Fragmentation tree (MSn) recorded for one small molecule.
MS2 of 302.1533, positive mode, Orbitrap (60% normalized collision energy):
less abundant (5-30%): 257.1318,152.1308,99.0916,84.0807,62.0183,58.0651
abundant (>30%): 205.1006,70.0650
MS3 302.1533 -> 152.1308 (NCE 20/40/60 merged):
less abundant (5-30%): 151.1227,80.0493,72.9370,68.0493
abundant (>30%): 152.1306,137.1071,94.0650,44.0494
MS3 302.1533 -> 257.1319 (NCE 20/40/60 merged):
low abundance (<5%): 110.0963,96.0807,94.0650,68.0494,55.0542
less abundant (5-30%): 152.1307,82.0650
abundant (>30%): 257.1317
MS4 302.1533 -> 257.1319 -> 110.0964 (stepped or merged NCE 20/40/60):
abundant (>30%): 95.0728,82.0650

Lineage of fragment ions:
C13H24N3O3S+ -(C4H8NO3S)-> C9H16N2+
C13H24N3O3S+ -(CH3NO)-> C12H21N2O2S+ -(C5H9NO2S)-> C7H12N+
1. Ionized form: [M+H]+
2. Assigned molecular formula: C13H23N3O3S
3. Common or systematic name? 3-[4-(cyclopropanesulfonyl)-1,4-diazepan-1-yl]piperidin-2-one
4. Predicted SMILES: O=C1NCCCC1N1CCCN(S(=O)(=O)C2CC2)CC1
